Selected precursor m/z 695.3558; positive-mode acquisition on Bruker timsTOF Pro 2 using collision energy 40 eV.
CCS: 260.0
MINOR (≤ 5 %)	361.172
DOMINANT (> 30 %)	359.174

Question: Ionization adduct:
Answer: [2M+Na]+
Question: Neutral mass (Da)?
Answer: 336.1838
Question: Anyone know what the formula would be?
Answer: C21H24N2O2
Question: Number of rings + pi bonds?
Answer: 11
